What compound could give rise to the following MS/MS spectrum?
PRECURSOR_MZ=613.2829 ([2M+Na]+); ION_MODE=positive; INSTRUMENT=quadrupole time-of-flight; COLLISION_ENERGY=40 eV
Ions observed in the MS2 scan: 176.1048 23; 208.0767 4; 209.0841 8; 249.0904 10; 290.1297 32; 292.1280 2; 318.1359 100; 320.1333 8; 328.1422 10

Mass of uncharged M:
295.1467
Composition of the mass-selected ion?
C26H42N10NaO2S2+
Exercise: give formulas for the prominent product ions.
318.1359 C13H21N5NaOS+; 208.0767 C9H15NNaOS+; 176.1048 C9H15NNaO+
How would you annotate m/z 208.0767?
C9H15NNaOS+
Which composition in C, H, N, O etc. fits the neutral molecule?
C13H21N5OS
IHD?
6
Inferred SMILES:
C=CCn1nnnc1SC(C)C(=O)N1CCCCCC1
What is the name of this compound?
1-(azepan-1-yl)-2-{[1-(prop-2-en-1-yl)-1H-1,2,3,4-tetrazol-5-yl]sulfanyl}propan-1-one
